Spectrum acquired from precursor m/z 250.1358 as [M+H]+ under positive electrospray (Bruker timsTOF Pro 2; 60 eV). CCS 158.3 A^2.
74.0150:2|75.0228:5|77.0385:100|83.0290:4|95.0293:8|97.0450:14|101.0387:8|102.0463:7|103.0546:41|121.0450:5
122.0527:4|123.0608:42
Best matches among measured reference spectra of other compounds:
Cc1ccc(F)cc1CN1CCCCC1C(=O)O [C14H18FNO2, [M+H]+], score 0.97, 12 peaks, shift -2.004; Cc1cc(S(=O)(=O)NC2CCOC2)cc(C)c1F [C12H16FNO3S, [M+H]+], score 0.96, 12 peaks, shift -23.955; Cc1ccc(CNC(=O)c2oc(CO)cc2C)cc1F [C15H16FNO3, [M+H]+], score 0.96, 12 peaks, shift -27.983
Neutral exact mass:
249.1277
Top-ranked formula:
C13H16FN3O
Major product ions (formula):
123.0608 C8H8F+; 121.0450 C8H6F+; 103.0546 C8H7+; 101.0387 C8H5+; 97.0450 C6H6F+; 95.0293 C6H4F+; 77.0385 C6H5+; 75.0228 C6H3+
Any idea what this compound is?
N-[(3-fluoro-4-methylphenyl)methyl]-5-(propan-2-yl)-1,3,4-oxadiazol-2-amine
Candidate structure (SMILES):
Cc1ccc(CNc2nnc(C(C)C)o2)cc1F
